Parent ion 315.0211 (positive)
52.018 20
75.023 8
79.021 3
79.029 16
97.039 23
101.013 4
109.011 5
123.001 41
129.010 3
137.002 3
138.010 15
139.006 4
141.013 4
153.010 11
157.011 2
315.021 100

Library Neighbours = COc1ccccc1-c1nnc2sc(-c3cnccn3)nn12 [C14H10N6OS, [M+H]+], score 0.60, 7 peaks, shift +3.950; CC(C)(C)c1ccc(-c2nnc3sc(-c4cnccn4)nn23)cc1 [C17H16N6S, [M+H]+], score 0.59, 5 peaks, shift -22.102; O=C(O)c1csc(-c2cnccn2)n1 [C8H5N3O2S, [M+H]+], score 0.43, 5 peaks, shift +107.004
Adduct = [M+H]+
Neutral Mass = 314.0141
Formula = C13H7ClN6S
Fragments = 79.029 C4H3N2+; 75.023 C6H3+
Smiles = c1c(Cl)cccc1-c1nnc2sc(-c3cnccn3)nn12
Name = 3-(3-chlorophenyl)-6-(2-pyrazinyl)[1,2,4]triazolo[3,4-b][1,3,4]thiadiazole
Instrument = Orbitrap ID-X, MSn scans merged into one pseudo-MS2
Collision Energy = NCE 20/40/45/60 merged
